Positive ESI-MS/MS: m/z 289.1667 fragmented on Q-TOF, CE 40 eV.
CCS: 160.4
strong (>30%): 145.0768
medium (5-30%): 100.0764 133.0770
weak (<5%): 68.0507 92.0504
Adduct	[M+H]+
Formula	C15H20N4O2
Smiles	COC1CC(C(N)=O)N(Cc2cnc3c(C)cccn23)C1
